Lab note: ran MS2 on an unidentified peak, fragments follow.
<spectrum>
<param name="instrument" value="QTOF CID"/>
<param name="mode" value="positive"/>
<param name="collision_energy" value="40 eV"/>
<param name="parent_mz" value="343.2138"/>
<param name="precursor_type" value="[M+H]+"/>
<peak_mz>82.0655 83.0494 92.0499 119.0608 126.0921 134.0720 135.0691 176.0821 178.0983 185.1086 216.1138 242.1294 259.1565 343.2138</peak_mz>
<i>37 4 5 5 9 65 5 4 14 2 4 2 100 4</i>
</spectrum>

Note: [M+H]+ assumed; M = 343.2138 - 1.0073 = 342.2065 Da.
Mass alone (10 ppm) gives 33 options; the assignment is C19H26N4O2, error +2.8 ppm, RDBE 9.
Product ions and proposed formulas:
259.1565 C14H19N4O+, loss of C5H8O
216.1138 C12H14N3O+, loss of C7H13NO
178.0983 C9H12N3O+, loss of C10H15NO
134.0720 C7H8N3+, loss of C12H19NO2
126.0921 C7H12NO+, loss of C12H15N3O
119.0608 C7H7N2+, loss of C12H20N2O2
92.0499 C6H6N+, loss of C13H21N3O2
83.0494 C5H7O+, loss of C14H20N4O
82.0655 C5H8N+, loss of C14H19N3O2
Structural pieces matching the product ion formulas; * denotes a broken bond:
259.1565 *N1CCC(Cc2nc(-c3cccc(C)n3)no2)CC1
92.0499 *c1cccc(C)n1
83.0494 *C(=O)CCCC
82.0655 *C1CCN(*)CC1
Assigned: 1-(4-{[3-(6-methylpyridin-2-yl)-1,2,4-oxadiazol-5-yl]methyl}piperidin-1-yl)pentan-1-one / C19H26N4O2 / CCCCC(=O)N1CCC(Cc2nc(-c3cccc(C)n3)no2)CC1
